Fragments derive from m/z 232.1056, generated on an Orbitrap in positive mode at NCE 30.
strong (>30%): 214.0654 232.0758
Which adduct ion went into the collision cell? [M+Na]+
What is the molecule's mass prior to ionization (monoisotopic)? 209.1164
Formulas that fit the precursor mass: C10H15N3O2 (-0.2 ppm), C5H16ClN7 (+3.9 ppm)
What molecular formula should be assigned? C10H15N3O2
RDBE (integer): 5
